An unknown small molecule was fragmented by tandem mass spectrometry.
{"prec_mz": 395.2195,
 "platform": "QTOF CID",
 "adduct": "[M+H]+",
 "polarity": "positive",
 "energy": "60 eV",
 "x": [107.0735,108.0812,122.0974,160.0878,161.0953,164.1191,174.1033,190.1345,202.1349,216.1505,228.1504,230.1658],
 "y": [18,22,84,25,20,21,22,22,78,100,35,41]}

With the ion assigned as [M+H]+, the free molecule has mass 395.2195 - 1.0073 = 394.2122.
Elemental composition C21H26N6O2 (+1.3 ppm, RDBE 12), picked from 65 formulas within 10 ppm.
Can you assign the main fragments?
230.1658 C14H20N3+, loss of C7H7N3O2
228.1504 C14H18N3+, loss of C7H9N3O2
216.1505 C13H18N3+, loss of C8H9N3O2
202.1349 C12H16N3+, loss of C9H11N3O2
190.1345 C11H16N3+, loss of C10H11N3O2
174.1033 C10H12N3+, loss of C11H15N3O2
160.0878 C9H10N3+, loss of C12H17N3O2
122.0974 C8H12N+, loss of C13H15N5O2
108.0812 C7H10N+, loss of C14H17N5O2
Q: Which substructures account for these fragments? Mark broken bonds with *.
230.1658 *CCC1(CC*)CC1c1nnc2n1CCCCC2
228.1504 *CCC1(CC*)CC1c1nnc2n1CCCCC2
174.1033 *C1(*)CC1c1nnc2n1CCCCC2
160.0878 *CC(*)c1nnc2n1CCCCC2
Conclusion: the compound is c1coc(-c2noc(CN3CCC4(CC3)CC4c3nnc4n3CCCCC4)n2)c1, formula C21H26N6O2.
